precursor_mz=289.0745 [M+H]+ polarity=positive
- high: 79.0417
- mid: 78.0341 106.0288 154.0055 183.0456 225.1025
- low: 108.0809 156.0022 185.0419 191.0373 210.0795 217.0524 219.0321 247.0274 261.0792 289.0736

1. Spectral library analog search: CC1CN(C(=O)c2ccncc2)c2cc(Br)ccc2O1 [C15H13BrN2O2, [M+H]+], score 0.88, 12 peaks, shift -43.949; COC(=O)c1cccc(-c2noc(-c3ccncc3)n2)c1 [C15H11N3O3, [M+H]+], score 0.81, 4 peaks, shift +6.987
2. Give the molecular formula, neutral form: C15H13ClN2O2
3. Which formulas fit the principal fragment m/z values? 261.0792 C14H14ClN2O+, 247.0274 C12H8ClN2O2+, 225.1025 C14H13N2O+, 219.0321 C11H8ClN2O+, 154.0055 C7H5ClNO+, 106.0288 C6H4NO+, 79.0417 C5H5N+, 78.0341 C5H4N+
4. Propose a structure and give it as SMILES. CC1CN(C(=O)c2ccncc2)c2cccc(Cl)c2O1
5. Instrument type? Bruker timsTOF Pro 2
6. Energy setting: 40 eV
7. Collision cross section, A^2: 169.3
